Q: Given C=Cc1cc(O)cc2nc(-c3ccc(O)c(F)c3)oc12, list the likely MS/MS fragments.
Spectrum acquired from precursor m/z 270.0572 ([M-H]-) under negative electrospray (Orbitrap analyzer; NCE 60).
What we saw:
High at m/z 136.0203.
Mid at m/z 116.0140 160.0405.
Low at m/z 159.0325 270.0573.
